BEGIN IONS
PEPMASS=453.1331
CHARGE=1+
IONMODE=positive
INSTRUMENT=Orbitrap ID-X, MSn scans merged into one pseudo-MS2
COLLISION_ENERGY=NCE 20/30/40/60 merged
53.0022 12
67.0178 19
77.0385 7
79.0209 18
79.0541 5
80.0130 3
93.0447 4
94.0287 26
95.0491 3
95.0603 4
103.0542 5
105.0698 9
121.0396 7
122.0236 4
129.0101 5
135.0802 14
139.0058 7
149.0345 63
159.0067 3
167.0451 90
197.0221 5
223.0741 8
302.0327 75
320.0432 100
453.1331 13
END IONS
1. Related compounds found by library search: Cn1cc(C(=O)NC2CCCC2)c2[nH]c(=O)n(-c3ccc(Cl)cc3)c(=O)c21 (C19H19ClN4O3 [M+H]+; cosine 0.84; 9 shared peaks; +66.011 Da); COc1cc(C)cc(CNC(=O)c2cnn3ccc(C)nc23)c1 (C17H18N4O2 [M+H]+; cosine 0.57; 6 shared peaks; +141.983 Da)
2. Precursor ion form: [M+H]+
3. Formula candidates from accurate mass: C13H30ClN4O7PS (-0.7 ppm), C15H23Cl2FN8O3 (+0.9 ppm), C23H21ClN4O4 (+1.5 ppm), C12H19F2N10O5P (+2.8 ppm), C12H27F2N6O4PS2 (+3.8 ppm); 156 CHNOPSFCl formulas within 5 ppm
4. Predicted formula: C23H21ClN4O4
5. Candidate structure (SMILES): COc1ccccc1CCNC(=O)c1cn(C)c2c(=O)n(-c3ccc(Cl)cc3)c(=O)[nH]c12
